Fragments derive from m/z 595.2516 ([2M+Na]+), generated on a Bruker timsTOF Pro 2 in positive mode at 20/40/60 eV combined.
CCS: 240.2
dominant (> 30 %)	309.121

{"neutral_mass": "286.1317", "formula": "C16H18N2O3", "fragments": "309.121 C16H18N2NaO3+"}
